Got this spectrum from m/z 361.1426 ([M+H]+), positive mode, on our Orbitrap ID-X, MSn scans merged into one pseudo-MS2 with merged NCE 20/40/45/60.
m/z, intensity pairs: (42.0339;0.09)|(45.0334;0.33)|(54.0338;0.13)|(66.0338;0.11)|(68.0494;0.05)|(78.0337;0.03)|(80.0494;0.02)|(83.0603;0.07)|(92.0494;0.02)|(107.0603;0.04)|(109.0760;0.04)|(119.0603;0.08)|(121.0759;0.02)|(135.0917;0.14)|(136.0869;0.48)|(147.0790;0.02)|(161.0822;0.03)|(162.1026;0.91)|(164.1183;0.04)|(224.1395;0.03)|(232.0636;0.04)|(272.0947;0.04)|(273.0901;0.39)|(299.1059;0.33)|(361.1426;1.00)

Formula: C18H21ClN4O2
Groups: alcohol, benzene ring, pyrazole, pyrimidine, aryl chloride
Smiles: Cc1cc(NCCOCCO)n2nc(-c3ccc(Cl)cc3)c(C)c2n1
